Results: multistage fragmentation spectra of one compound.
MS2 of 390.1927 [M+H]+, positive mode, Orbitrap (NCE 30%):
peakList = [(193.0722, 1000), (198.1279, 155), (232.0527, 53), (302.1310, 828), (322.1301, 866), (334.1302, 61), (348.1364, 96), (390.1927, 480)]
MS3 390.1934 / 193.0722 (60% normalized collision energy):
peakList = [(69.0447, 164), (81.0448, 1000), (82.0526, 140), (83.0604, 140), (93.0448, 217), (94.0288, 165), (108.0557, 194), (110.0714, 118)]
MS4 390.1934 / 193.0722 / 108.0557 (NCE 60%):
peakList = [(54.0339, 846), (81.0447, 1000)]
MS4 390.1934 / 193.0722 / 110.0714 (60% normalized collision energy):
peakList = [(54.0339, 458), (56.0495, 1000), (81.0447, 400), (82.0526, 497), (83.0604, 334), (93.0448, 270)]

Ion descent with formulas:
C22H24N5O2+, minus C14H15N gives C8H9N4O2+, minus C3H3NO2 gives C5H6N3+
C22H24N5O2+, minus C14H15N gives C8H9N4O2+, minus C3HNO2 gives C5H8N3+
Formula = C22H23N5O2
Smiles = C=CC(C)(C)C12CC3C(=O)NC(=Cc4cnc[nH]4)C(=O)N3C1Nc1ccccc12
Name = Roquefortine C
Reported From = Penicillium roqueforti, Penicillium solitum and 10 more
